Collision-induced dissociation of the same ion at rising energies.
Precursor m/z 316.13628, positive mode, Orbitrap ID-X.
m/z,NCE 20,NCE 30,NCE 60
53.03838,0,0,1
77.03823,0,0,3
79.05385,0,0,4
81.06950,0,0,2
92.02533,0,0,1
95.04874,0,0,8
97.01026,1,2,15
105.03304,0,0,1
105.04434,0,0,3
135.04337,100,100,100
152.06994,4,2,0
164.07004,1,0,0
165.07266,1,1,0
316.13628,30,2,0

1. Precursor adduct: [M+H]+
2. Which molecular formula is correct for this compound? C18H21NO2S
3. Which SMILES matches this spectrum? COc1ccccc1C(=O)NCC1(c2ccsc2)CCCC1
